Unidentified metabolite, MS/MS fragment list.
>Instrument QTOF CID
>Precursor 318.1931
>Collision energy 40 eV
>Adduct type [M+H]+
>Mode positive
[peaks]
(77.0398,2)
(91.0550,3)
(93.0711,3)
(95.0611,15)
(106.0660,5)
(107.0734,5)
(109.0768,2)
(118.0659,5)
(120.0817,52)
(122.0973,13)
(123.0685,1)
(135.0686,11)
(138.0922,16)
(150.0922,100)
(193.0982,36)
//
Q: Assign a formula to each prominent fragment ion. 193.0982 C10H13N2O2+; 150.0922 C9H12NO+; 120.0817 C8H10N+. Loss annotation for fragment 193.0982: C6H11N3. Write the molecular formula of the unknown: C16H23N5O2. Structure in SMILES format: COc1nc(C)cc(C)c1CNC(=O)N(C)Cc1cnn(C)c1.
